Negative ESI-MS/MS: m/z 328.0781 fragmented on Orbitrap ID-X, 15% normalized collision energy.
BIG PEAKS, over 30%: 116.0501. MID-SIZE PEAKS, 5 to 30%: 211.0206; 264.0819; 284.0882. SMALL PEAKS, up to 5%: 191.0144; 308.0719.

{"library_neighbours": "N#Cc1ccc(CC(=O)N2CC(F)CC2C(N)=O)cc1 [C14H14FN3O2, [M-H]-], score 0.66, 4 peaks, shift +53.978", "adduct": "[M-H]-", "candidate_formulas": "C18H13F2NO3 (-3.0 ppm), C12H21ClFNO4S (-3.1 ppm), C9H15F3N5O3P (-3.3 ppm); 32 CHNOPSFCl formulas within 5 ppm", "formula": "C18H13F2NO3", "fragments": "284.0882 C17H12F2NO-; 264.0819 C17H11FNO-; 116.0501 C8H6N-", "name": "Mitochonic acid 5", "smiles": "O=C(CC(C(=O)O)c1c[nH]c2ccccc12)c1ccc(F)cc1F"}
